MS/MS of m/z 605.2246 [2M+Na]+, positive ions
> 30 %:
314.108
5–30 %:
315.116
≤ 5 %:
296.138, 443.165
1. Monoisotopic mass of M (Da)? 291.1183
2. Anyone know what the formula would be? C15H15F2N3O
3. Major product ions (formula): 314.108 C15H15F2N3NaO+
4. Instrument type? Bruker timsTOF Pro 2
5. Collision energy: 40 eV
6. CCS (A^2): 287.3
